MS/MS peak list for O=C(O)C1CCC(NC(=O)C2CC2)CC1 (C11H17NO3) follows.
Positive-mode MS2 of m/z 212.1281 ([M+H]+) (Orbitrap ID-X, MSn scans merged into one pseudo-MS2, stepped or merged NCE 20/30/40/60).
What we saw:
{"mass_to_charge": [41.038,43.018,43.054,44.013,53.038,55.054,69.033,79.054,81.070,83.085,86.060,98.096,109.065,126.091,127.075,144.102,166.086,166.123,194.118,212.128],
 "i": [11,3,7,26,5,7,34,29,100,5,68,3,6,51,8,11,4,30,14,63]}
